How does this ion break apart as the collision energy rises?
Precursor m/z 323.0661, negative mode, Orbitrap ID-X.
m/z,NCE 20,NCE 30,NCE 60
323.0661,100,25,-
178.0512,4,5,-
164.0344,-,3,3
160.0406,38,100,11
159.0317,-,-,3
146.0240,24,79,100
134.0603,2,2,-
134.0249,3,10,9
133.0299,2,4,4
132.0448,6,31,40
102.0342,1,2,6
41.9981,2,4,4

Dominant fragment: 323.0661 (C17H11N2O5-) at low energy, 146.0240 (C8H4NO2-) at high energy.
adduct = [M-H]-
fragments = 160.0406 C9H6NO2-; 146.0240 C8H4NO2-; 134.0249 C7H4NO2-; 132.0448 C8H6NO-
formula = C17H12N2O5
smiles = O=C(CN1C(=O)c2ccccc2C1=O)Nc1ccc2c(c1)OCO2
